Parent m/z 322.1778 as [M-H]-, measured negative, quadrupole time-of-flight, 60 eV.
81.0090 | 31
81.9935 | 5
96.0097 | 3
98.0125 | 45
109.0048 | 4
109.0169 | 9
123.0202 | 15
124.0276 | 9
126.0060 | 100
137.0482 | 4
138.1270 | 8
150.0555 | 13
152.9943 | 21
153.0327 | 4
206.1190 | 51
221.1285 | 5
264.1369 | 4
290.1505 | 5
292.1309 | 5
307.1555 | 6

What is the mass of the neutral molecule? 323.1845
Formulas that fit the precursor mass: C16H25N3O4 (+1.8 ppm), C14H27F2N3OS (+2.4 ppm), C17H26FN3S (+6.0 ppm), C16H28ClF2NO (+7.2 ppm), C15H28F2NO2P (+7.7 ppm); 23 CHNOPSFCl formulas within 10 ppm
Elemental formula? C16H25N3O4
PRECURSOR_FORMULA: C16H24N3O4-
Identify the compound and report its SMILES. COc1c(C(=O)N2CCC(C)(C)CC(C)(C)C2)[nH]c(=O)[nH]c1=O
What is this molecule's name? 5-methoxy-6-(3,3,5,5-tetramethylazepane-1-carbonyl)-1,2,3,4-tetrahydropyrimidine-2,4-dione
